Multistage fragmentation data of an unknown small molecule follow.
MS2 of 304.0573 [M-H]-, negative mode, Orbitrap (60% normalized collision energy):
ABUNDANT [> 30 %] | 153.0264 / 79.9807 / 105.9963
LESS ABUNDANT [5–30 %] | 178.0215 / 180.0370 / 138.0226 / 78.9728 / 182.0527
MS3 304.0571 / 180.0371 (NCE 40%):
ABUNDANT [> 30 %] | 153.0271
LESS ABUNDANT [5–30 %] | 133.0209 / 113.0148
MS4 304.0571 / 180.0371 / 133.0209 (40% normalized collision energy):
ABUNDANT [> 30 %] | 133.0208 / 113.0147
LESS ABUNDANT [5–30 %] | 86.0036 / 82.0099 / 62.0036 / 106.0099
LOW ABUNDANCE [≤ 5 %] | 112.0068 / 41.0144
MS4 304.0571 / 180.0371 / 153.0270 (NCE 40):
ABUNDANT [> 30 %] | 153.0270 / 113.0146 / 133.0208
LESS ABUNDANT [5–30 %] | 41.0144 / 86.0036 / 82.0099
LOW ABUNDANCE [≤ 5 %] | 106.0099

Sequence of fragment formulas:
C11H12F2N3O3S-, minus C3H8O3S gives C8H4F2N3-, minus CH2FN gives C7H2FN2-
C11H12F2N3O3S-, minus C3H8O3S gives C8H4F2N3-, minus CHN gives C7H3F2N2-
{"formula": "C11H13F2N3O3S", "smiles": "C(CS(=O)(=O)NCc1nc2c(F)c(F)ccc2[nH]1)OC", "name": "N-[(4,5-difluoro-1H-1,3-benzodiazol-2-yl)methyl]-2-methoxyethane-1-sulfonamide"}
